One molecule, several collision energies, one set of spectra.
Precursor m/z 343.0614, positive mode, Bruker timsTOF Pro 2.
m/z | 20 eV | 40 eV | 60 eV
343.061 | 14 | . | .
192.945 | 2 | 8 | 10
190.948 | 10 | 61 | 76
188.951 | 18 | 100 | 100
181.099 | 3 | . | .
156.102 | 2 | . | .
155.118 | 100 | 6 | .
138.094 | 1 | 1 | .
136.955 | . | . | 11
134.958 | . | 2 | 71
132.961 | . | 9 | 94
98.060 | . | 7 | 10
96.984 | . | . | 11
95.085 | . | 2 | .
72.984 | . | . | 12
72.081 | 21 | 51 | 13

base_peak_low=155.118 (C8H15N2O+); base_peak_high=188.951 (C7H3Cl2O2+)
adduct: [M+H]+
fragments: 188.951 C7H3Cl2O2+, 155.118 C8H15N2O+, 132.961 C5H3Cl2+, 98.060 C5H8NO+, 96.984 C5H2Cl+, 72.081 C4H10N+
formula: C15H16Cl2N2O3
smiles: O=C(NCC1CC(=O)N(C2CC2)C1)c1c(O)cc(Cl)cc1Cl
